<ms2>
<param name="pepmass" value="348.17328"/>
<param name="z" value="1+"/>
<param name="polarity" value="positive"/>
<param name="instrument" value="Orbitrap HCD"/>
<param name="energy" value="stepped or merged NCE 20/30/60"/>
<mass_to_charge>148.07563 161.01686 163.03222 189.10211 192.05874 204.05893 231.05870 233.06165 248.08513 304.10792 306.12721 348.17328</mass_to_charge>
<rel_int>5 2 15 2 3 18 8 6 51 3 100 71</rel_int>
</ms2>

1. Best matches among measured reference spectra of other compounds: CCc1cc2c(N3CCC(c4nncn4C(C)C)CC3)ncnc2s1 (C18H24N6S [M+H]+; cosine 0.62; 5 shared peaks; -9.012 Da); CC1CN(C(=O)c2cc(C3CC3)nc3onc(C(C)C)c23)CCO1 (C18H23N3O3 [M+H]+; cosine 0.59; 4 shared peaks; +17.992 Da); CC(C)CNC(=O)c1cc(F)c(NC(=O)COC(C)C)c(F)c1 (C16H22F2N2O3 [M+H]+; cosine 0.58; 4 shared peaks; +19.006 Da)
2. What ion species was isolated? [M+H]+
3. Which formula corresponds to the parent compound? C18H25N3O2S
4. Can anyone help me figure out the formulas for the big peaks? 306.12721 C15H20N3O2S+; 248.08513 C12H14N3OS+; 204.05893 C10H10N3S+
5. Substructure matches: nitrile; thioether; pyridine; morpholine
6. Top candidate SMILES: CC(C)Sc1nc(N2CCOCC2)c2c(c1C#N)CC(C)(C)OC2
